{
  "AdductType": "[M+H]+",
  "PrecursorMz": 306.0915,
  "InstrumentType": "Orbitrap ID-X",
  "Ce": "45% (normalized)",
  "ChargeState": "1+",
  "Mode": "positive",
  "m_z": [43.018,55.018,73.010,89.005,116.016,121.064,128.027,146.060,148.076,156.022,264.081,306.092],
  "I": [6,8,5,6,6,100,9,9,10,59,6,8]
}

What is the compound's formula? C14H15N3O3S. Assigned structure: COc1ccc(Cc2n[nH]c(SCC(C)=O)nc2=O)cc1.
